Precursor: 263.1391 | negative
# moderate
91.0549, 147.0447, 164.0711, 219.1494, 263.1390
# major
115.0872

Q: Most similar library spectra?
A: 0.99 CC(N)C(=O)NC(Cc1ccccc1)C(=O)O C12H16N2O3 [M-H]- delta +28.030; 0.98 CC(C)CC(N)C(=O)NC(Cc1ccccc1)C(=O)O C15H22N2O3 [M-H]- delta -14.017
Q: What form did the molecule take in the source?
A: [M-H]-
Q: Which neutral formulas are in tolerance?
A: C8H21N6O2P (+0.1 ppm), C7H17FN8O2 (+2.0 ppm), C14H20N2O3 (-3.8 ppm); 6 CHNOPSFCl formulas within 5 ppm
Q: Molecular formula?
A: C14H20N2O3
Q: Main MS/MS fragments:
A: 147.0447 C9H7O2-, 115.0872 C5H11N2O-, 91.0549 C7H7-
Q: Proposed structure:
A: CC(C)C(N)C(=O)NC(Cc1ccccc1)C(=O)O
Q: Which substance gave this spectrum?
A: H-val-phe-oh
Q: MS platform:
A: Orbitrap ID-X
Q: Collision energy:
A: NCE 30%
